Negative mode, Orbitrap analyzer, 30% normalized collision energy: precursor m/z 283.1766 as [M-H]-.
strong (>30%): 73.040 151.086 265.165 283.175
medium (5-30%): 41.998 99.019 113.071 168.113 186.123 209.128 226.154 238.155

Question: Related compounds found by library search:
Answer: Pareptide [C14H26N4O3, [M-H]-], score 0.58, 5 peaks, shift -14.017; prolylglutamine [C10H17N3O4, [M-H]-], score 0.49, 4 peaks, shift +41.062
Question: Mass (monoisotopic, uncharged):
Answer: 284.1848
Question: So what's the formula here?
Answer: C13H24N4O3
Question: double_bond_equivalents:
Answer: 4
Question: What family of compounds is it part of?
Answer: Organic acids and derivatives > Carboxylic acids and derivatives > Amino acids, peptides, and analogues
Question: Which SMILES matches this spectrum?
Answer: CC(C)CC(NC(=O)C1CCCN1)C(=O)NCC(N)=O
Question: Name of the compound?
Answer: Melanostatin
